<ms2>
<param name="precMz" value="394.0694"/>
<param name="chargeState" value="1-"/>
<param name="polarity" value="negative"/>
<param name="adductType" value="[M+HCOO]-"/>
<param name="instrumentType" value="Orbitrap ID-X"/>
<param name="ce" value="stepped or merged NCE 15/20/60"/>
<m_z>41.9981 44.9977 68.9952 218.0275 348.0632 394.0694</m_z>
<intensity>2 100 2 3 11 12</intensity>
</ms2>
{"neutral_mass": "349.0708", "formula": "C13H14F3N3O3S", "fragments": "348.0632 C13H13F3N3O3S-", "neutral_losses": "CH2O2 (formic acid from the adduct) to 348.0632", "diagnostic_ions": "41.9981 = cyanate", "smiles": "NC(=O)NC1CCN(C(=O)c2ccccc2[S+]([O-])C(F)(F)F)C1"}
